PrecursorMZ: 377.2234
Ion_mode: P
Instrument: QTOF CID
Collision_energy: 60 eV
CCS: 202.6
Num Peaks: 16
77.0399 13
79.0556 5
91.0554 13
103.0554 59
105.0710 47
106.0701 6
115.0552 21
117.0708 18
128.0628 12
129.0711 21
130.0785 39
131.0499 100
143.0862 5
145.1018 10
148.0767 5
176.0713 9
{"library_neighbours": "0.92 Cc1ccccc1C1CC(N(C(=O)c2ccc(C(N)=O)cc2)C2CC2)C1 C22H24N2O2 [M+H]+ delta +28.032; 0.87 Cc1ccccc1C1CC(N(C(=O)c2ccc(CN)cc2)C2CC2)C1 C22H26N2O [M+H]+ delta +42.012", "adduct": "[M+H]+", "formula": "C24H28N2O2", "fragments": "131.0499 C9H7O+; 130.0785 C10H10+; 129.0711 C10H9+; 117.0708 C9H9+; 115.0552 C9H7+; 105.0710 C8H9+; 103.0554 C8H7+; 77.0399 C6H5+", "smiles": "Cc1ccccc1C1CC(N(C(=O)c2ccc(CCC(N)=O)cc2)C2CC2)C1"}
